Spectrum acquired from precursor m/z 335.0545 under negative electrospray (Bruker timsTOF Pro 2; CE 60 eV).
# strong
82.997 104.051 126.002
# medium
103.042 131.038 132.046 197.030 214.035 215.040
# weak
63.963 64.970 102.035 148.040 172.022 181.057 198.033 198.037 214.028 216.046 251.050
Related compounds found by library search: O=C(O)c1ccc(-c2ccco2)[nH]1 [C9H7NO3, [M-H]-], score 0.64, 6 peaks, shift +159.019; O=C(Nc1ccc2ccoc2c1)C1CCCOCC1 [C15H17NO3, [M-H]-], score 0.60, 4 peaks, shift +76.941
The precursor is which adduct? [M-H]-
Possible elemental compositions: C11H19ClF2O5S (+2.4 ppm), C15H16N2O3S2 (+4.6 ppm), C12H12ClF3N4O2 (+5.0 ppm), C18H12F4S (+6.5 ppm), C10H20ClF2N2O2PS (-6.5 ppm); 115 CHNOPSFCl formulas within 10 ppm
What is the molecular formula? C15H16N2O3S2
Fragment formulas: 132.046 C8H6NO-; 131.038 C8H5NO-; 126.002 C5H4NOS-; 104.051 C7H6N-; 82.997 C4H3S-
If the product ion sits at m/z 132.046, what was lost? C7H9NO2S2
Putative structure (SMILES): c1cc(C(=O)Nc2cccc(S(=O)(=O)NC3CC3)c2C)cs1
